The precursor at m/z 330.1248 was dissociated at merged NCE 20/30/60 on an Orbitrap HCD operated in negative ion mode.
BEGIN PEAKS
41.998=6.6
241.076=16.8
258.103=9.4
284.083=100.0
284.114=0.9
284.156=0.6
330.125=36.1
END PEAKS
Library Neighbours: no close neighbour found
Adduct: [M-H]-
Formula: C20H17N3O2
Neutral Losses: C2H6O (ethanol) to 284.083
Diagnostic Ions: 41.998 = cyanate
Smiles: CCOC(=O)Nc1cccc(-c2nccc3c2[nH]c2ccccc23)c1
